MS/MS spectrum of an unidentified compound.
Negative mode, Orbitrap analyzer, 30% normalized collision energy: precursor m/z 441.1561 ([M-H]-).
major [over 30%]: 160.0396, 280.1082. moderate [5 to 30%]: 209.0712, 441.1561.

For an [M-H]- ion, the uncharged species has mass 441.1561 + 1.0073 = 442.1634 Da.
114 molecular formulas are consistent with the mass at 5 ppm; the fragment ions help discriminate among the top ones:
C17H26N6O6S -0.2 ppm, 100%
C20H23ClN8O2 +0.3 ppm, 100%
C25H22N4O4 -1.6 ppm, 100%
Tie-break: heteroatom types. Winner C25H22N4O4 (-1.6 ppm, RDBE 17); runner-up C17H26N6O6S needs more element kinds.
Main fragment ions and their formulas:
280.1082 C16H14N3O2-, loss of C9H7NO2
160.0396 C9H6NO2-, loss of C16H15N3O2
Possible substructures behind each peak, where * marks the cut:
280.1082 *Nc1ccc2nc(C)n(-c3ccc(OC)cc3)c(=O)c2c1
160.0396 *C(=O)CNC(=O)c1ccccc1
Formula C25H22N4O4 - structure COc1ccc(-n2c(C)nc3ccc(NC(=O)CNC(=O)c4ccccc4)cc3c2=O)cc1.
